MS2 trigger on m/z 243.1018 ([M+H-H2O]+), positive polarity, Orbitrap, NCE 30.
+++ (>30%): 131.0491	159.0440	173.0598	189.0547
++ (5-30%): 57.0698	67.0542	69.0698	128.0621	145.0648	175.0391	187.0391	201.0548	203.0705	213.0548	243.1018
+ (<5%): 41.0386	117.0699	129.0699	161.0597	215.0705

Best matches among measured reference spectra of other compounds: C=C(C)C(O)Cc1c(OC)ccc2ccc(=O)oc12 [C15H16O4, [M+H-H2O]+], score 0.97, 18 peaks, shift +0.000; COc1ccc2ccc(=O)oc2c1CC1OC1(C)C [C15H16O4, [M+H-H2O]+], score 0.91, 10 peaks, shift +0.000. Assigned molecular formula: C15H16O4. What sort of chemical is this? Coumarins and derivatives. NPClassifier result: Shikimates and Phenylpropanoids / Coumarins / Simple coumarins. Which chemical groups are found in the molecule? alcohol, methoxy, benzene ring. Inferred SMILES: COc1ccc2ccc(=O)oc2c1CC=C(C)CO. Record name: Micromarin F.
